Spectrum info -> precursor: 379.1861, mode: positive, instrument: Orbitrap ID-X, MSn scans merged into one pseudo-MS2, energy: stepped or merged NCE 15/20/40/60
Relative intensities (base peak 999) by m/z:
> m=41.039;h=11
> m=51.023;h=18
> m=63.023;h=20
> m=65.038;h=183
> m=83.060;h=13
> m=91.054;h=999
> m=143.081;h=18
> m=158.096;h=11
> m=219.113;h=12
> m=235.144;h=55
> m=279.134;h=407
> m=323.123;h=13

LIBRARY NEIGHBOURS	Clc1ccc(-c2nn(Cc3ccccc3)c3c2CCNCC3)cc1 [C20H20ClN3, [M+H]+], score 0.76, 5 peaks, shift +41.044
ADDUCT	[M+H]+
NEUTRAL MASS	378.1791
CANDIDATE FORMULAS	C19H26N2O6 (-0.7 ppm), C13H27FN8S2 (+1.1 ppm), C28H23F (+1.2 ppm), C12H23F5N6O2 (-3.8 ppm), C12H24ClFN10O (-5.0 ppm); 41 CHNOPSFCl formulas within 5 ppm
FORMULA	C19H26N2O6
NEUTRAL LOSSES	C5H8O2 (a Boc group, as isobutene + CO2) to 279.134
DIAGNOSTIC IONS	91.054 = benzyl/tropylium
SMILES	COC(=O)C1CC(NC(=O)OC(C)(C)C)CN1C(=O)OCc1ccccc1
